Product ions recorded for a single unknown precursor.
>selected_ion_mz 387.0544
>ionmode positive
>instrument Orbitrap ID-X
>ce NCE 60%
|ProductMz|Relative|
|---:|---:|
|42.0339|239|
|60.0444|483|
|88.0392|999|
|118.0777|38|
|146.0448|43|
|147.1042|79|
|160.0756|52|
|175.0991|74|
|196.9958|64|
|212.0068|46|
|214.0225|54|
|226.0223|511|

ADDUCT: [M+H]+
FORMULA: C15H19BrN2O5
SMILES: c1(C)c(Br)c(C)cc(C)c1NC(=O)CN(CC(=O)O)CC(=O)O
NAME: Mebrofenin
